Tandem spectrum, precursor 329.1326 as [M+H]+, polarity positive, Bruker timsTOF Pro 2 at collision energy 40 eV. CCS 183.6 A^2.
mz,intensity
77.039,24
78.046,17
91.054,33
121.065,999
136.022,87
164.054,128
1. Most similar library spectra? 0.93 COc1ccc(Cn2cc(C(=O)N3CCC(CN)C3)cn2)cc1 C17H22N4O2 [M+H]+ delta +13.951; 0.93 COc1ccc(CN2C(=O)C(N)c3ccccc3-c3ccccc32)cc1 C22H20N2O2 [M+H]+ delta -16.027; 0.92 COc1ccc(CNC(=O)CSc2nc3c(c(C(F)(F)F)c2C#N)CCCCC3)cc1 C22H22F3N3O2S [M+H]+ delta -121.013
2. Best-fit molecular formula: C18H20N2O2S
3. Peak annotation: 164.054 C9H10NS+, 136.022 C7H6NS+, 121.065 C8H9O+, 91.054 C7H7+
4. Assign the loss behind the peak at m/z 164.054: C9H11NO2
5. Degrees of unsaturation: 10
6. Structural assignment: COc1ccc(CNC(=O)CN2CCSc3ccccc32)cc1
7. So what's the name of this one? 2-(3,4-dihydro-2H-1,4-benzothiazin-4-yl)-N-[(4-methoxyphenyl)methyl]acetamide
